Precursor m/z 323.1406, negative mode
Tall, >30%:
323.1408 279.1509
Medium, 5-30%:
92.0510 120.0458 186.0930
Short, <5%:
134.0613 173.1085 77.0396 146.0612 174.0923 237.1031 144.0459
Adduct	[M-H]-
Formula	C19H20N2O3
Smiles	O=C(O)c1cccc(C(=O)N2CCCC(Nc3ccccc3)C2)c1
Instrument	Bruker timsTOF Pro 2
Collision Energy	20/40/60 eV combined
Ccs	181.2
